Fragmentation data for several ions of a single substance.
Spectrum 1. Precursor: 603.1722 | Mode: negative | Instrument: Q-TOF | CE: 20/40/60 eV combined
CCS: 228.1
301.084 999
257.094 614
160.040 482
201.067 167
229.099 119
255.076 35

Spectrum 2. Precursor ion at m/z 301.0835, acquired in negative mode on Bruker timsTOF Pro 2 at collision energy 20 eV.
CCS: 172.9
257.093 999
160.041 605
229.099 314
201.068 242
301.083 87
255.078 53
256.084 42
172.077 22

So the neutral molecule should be 302.0897 from 603.1722 as [2M-H]-, 302.0908 from 301.0835 as [M-H]-.
{"formula": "C15H14N2O5", "fragments": "from the [M-H]- precursor, 257.093 C14H13N2O3-; 255.078 C14H11N2O3-; 229.099 C13H13N2O2-; 201.068 C11H9N2O2-; 160.041 C9H6NO2-", "smiles": "CN1C(=O)c2ccc(C(=O)N3CCCC3C(=O)O)cc2C1=O"}
